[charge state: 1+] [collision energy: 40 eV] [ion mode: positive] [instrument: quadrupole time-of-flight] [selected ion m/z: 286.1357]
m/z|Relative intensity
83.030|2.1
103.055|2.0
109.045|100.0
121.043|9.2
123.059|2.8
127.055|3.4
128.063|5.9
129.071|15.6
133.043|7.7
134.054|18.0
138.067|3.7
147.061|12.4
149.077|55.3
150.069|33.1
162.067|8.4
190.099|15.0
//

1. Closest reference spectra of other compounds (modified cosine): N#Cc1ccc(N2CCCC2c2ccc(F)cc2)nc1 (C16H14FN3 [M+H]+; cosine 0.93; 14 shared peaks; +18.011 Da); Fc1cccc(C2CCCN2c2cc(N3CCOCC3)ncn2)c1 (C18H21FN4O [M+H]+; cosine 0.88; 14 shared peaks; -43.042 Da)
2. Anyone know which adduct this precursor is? [M+H]+
3. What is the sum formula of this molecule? C16H16FN3O
4. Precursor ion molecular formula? C16H17FN3O+
5. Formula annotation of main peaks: 190.099 C10H12N3O+; 149.077 C10H10F+; 147.061 C10H8F+; 134.054 C9H7F+; 109.045 C7H6F+
6. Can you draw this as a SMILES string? NC(=O)c1ccnc(N2CCCC2c2ccc(F)cc2)c1
7. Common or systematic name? 2-[2-(4-fluorophenyl)pyrrolidin-1-yl]pyridine-4-carboxamide
